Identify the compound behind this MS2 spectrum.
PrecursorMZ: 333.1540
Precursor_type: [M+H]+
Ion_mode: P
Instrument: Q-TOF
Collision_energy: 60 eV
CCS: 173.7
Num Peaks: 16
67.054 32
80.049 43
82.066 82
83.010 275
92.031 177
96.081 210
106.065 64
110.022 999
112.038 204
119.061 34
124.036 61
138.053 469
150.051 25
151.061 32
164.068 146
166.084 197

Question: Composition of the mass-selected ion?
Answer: C14H20F3N4O2+
Question: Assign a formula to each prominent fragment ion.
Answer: 138.053 C5H7F3N+, 110.022 C3H3F3N+, 83.010 C2H2F3+
Question: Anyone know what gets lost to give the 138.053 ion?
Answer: C9H13N3O2
Question: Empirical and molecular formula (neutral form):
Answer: C14H19F3N4O2
Question: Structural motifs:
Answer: amide; methoxy; tertiary amine; aniline nitrogen; pyridine; piperidine; trifluoromethyl
Question: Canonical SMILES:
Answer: COc1ncc(NC2CCN(CC(F)(F)F)CC2)cc1C(N)=O
